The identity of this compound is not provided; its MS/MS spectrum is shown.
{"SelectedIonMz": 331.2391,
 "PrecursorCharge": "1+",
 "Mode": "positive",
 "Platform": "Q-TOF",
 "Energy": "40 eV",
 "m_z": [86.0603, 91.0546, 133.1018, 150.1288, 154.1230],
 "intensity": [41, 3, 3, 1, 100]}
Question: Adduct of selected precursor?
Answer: [M+H]+
Question: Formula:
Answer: C20H30N2O2
Question: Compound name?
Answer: 4-cyclopentyl-N-(2-methyl-2-phenylpropyl)morpholine-3-carboxamide
Question: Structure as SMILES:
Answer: CC(C)(CNC(=O)C1COCCN1C1CCCC1)c1ccccc1
